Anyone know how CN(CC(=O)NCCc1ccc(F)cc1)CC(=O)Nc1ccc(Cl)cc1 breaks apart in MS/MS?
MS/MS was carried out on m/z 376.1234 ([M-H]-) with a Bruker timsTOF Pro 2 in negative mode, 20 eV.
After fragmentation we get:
tall, over 30%: 126.012 [C6H5ClN-] / 249.105 [C13H14FN2O2-] | medium, 5 to 30%: 127.051 [C5H7N2O2-] / 376.125 [C19H20ClFN3O2-] | short, up to 5%: 234.080 [C12H13ClN3-]
Collision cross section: 188.8
